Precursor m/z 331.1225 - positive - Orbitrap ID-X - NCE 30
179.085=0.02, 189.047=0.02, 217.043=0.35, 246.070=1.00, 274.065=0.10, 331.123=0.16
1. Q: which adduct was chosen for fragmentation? [M+H]+
2. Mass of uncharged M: 330.1150
3. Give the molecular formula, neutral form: C16H18N4O2S
4. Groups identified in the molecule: amide; thioether; benzene ring; imidazole
5. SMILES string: n1ccn(-c2cccc(C(=O)NCC(=O)NCC=C)c2)c1SC
6. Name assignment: 2-({3-[2-(methylsulfanyl)-1H-imidazol-1-yl]phenyl}formamido)-N-(prop-2-en-1-yl)acetamide
